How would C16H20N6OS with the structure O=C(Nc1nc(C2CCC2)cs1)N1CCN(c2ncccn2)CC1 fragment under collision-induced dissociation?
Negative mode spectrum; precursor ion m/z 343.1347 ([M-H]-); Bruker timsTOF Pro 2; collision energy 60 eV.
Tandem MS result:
strong (>30%): 94.0413 [C4H4N3-]
medium (5-30%): 163.0985 [C8H11N4-] 150.9965 [C6H3N2OS-] 108.0567 [C5H6N3-] 82.9958
weak (<5%): 231.0985 163.1114 135.0679 [C6H7N4-] 134.0715 [C7H8N3-] 125.0153 92.0255 [C4H2N3-]
